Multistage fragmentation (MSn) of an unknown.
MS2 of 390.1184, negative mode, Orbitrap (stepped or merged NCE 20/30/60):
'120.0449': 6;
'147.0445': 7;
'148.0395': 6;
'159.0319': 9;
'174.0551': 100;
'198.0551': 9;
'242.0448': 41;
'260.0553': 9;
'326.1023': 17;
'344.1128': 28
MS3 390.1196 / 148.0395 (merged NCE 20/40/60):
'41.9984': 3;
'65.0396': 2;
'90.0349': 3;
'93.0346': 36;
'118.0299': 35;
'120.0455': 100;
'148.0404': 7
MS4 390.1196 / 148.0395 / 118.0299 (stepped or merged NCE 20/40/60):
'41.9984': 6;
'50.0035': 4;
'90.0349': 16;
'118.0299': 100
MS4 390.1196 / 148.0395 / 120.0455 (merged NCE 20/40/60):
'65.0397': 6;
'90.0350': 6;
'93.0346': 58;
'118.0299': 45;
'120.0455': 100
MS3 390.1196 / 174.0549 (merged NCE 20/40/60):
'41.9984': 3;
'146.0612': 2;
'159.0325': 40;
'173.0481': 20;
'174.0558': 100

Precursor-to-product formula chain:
C19H20NO8-, minus C11H14O6 gives C8H6NO2-, minus CH2O gives C7H4NO-
C19H20NO8-, minus C11H14O6 gives C8H6NO2-, minus CO gives C7H6NO-
C19H20NO8-, minus C9H12O6 gives C10H8NO2-
ADDUCT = [M+HCOO]-
FORMULA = C18H19NO6
SMILES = c1cccc2c1C1(O)NC(C)=C(C(=O)OCC3CCCO3)C1(O)C2=O
